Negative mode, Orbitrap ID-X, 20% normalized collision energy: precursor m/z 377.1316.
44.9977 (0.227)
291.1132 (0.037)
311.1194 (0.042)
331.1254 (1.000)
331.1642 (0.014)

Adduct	[M+HCOO]-
Formula	C18H18F2N2O2
Fragments	331.1254 C18H17F2N2O2-, 311.1194 C18H16FN2O2-, 291.1132 C18H15N2O2-
Neutral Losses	CH2O2 (formic acid from the adduct) to 331.1254
Rdbe	10
Groups	amide; benzene ring; pyridine; aryl fluoride
Smiles	O=C(NCCc1cccc(F)c1F)c1cc(=O)[nH]c2c1CCCC2
